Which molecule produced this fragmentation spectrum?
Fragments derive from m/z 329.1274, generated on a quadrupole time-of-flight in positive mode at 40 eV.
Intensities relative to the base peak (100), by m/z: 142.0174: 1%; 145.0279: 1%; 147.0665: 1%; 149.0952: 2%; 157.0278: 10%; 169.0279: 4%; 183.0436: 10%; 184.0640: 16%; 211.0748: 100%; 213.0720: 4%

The [M+H]+ assignment implies a neutral mass of 329.1274 - 1.0073 = 328.1201 Da.
There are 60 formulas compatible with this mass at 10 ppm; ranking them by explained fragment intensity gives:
C13H20N4O4S -1.2 ppm, 100%
C21H16N2O2 -3.2 ppm, 100%
C14H16N8S -5.3 ppm, 100%
C16H17ClN6 -0.6 ppm, 97%
Tied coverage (C16H17ClN6 / C21H16N2O2). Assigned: C16H17ClN6 | -0.6 ppm | RDBE 11
Interpretation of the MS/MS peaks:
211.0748 C9H12ClN4+, loss of C7H6N2
184.0640 C8H11ClN3+, loss of C8H7N3
183.0436 C7H8ClN4+, loss of C9H10N2
169.0279 C6H6ClN4+, loss of C10H12N2
157.0278 C5H6ClN4+, loss of C11H12N2
Pretty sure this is Nc1ncnc(N2CCCC2Cn2cnc3ccccc32)c1Cl - formula checks out as C16H17ClN6.
